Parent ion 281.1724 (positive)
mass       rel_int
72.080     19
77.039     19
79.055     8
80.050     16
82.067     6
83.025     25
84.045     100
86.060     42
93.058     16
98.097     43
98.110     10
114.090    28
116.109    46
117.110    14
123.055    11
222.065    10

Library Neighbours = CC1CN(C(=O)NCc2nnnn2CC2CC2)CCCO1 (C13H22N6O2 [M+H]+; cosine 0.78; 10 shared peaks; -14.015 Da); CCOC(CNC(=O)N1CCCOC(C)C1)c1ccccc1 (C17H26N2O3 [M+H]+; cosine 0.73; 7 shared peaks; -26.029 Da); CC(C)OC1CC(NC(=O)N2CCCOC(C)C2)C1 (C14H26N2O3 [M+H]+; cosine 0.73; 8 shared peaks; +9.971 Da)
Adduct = [M+H]+
Formula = C12H20N6O2
Fragments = 114.090 C6H12NO+, 98.097 C6H12N+, 86.060 C4H8NO+, 84.045 C4H6NO+, 83.025 C3H3N2O+
Name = N-[(1-cyclopropyl-1H-1,2,3,4-tetrazol-5-yl)methyl]-2-methyl-1,4-oxazepane-4-carboxamide
Smiles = CC1CN(C(=O)NCc2nnnn2C2CC2)CCCO1
Instrument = Bruker timsTOF Pro 2
Collision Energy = 60 eV
Ccs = 163.5
